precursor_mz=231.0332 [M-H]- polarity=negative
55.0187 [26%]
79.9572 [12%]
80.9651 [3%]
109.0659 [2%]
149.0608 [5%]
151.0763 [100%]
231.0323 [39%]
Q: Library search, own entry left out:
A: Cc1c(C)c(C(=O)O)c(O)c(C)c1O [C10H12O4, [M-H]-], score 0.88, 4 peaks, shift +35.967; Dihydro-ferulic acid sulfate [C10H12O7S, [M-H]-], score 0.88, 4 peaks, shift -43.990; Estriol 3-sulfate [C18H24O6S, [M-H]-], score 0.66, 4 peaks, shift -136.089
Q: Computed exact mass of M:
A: 232.0405
Q: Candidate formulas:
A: C9H12O5S (-0.3 ppm), C5H8F4N4S (-0.4 ppm), C7H6F2N4O3 (-1.4 ppm); 11 CHNOPSFCl formulas within 5 ppm
Q: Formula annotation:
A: C9H12O5S
Q: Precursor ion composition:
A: C9H11O5S-
Q: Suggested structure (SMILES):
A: Cc1cc(OS(=O)(=O)O)c(C)c(O)c1C
Q: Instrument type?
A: Orbitrap ID-X, MSn scans merged into one pseudo-MS2
Q: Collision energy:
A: NCE 20/30/40/60 merged
